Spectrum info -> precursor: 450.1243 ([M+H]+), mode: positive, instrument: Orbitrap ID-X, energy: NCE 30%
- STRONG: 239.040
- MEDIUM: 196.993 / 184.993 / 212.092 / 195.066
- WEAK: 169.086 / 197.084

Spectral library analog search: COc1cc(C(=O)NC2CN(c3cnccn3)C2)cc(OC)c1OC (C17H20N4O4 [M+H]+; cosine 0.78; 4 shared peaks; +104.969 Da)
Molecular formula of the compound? C21H24ClN3O4S
What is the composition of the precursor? C21H25ClN3O4S+
Functional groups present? amide, methoxy, aniline nitrogen, benzene ring, pyrrolidine, aryl chloride
Structure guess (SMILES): COc1cc(C(=O)NC(=S)Nc2cccc(Cl)c2N2CCCC2)cc(OC)c1OC
